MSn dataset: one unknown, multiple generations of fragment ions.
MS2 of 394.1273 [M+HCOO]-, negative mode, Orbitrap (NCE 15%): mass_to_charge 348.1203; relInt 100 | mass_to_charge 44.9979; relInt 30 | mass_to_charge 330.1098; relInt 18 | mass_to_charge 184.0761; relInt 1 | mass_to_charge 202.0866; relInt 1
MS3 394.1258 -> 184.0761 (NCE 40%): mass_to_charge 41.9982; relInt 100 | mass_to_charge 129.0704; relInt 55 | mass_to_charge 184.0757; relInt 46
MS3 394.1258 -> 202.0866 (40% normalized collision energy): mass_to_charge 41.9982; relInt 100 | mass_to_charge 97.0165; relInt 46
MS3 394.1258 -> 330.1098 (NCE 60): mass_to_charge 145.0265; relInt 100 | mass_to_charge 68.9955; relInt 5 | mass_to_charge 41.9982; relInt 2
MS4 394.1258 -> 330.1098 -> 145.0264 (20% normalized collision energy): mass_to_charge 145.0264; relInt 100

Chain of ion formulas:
C20H19F3NO4- -(C8H9F3O3)-> C12H10NO-
C20H19F3NO4- -(C8H7F3O2)-> C12H12NO2-
C20H19F3NO4- -(CH4O3)-> C19H15F3NO- -(C12H11NO)-> C7H4F3-
FORMULA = C19H18F3NO2
SMILES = O=C(NCC1(O)CCc2ccccc2C1)c1ccccc1C(F)(F)F
